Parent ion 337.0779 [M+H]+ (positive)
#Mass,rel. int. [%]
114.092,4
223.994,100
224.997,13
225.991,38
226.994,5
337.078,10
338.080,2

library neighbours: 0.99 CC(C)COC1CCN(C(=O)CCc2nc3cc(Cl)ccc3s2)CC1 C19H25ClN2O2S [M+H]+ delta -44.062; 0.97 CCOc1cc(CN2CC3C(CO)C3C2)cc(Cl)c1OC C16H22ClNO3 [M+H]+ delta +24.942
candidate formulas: C14H11ClF2N6 (+1.3 ppm), C16H17ClN2O2S (+2.1 ppm), C12H15F2N2O5P (+5.8 ppm), C9H17ClF3N4O2P (-7.0 ppm), C9H13F5N4O2S (+8.0 ppm); 110 CHNOPSFCl formulas within 10 ppm
formula: C16H17ClN2O2S
rdbe: 9
smiles: O=C1CCC2(C(=O)NC3CCCC3)Sc3ccc(Cl)cc3N12
instrument: Bruker timsTOF Pro 2
collision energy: 20 eV
ccs: 176.5
